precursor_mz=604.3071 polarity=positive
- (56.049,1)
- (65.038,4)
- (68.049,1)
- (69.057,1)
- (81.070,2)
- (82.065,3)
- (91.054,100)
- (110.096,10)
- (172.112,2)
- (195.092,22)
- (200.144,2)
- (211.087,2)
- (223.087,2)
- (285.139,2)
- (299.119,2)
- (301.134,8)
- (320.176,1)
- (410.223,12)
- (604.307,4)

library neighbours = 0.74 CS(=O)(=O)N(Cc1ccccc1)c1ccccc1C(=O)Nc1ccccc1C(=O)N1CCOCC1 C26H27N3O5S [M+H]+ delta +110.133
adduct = [M+H]+
formula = C40H37N5O
class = Organoheterocyclic compounds > Benzimidazoles > Phenylbenzimidazoles
name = Deltarasin
smiles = c1ccc2c(c1)nc(-c1ccccc1)n2C(COc1ccc(-c2nc3ccccc3n2Cc2ccccc2)cc1)C1CCNCC1
instrument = Orbitrap ID-X
collision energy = NCE 20/45/60 merged
